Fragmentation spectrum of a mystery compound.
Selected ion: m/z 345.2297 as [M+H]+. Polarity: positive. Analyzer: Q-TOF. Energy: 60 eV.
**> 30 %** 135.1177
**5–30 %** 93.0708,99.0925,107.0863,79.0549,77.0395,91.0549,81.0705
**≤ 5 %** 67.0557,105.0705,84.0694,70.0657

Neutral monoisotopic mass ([M+H]+): 345.2297 - 1.0073 = 344.2224 Da
21 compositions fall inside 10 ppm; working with C19H28N4O2 (+3.5 ppm; RDBE 8).
What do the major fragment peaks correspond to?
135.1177 C10H15+, loss of C9H14N4O2
107.0863 C8H11+, loss of C11H18N4O2
99.0925 C5H11N2+, loss of C14H18N2O2
93.0708 C7H9+, loss of C12H20N4O2
81.0705 C6H9+, loss of C13H20N4O2
79.0549 C6H7+, loss of C13H22N4O2
For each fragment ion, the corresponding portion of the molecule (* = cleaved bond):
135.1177 *C1C2CC3CC(C2)CC1C3
99.0925 *CN1CCN(*)CC1
The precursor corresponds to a C19H28N4O2 species with structure Cc1nc(CN2CCN(C(=O)C3C4CC5CC(C4)CC3C5)CC2)no1.
